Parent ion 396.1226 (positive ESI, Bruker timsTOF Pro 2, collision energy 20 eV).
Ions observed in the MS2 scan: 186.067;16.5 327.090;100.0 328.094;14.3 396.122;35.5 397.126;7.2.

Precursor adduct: [M+H]+. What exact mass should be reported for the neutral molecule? 395.1149. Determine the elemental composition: C20H18ClN5O2. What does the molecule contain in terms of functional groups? amide; lactam; benzene ring; aryl chloride. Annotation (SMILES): O=C(NC1CCN(c2ccc(Cl)cc2)C1=O)c1ccccc1Cn1cncn1.
